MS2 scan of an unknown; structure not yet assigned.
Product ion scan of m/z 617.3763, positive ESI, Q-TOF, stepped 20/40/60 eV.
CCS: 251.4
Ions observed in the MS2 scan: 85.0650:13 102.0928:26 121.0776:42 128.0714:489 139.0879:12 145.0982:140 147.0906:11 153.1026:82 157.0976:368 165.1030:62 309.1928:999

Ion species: [2M+H]+. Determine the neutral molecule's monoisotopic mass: 308.1848. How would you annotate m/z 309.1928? C15H25N4O3+. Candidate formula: C15H24N4O3. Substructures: alcohol; urea; pyrrolidine; pyrazole. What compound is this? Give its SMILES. O=C(NCC1CCCOC1c1cn[nH]c1)N1CCCC1CO.
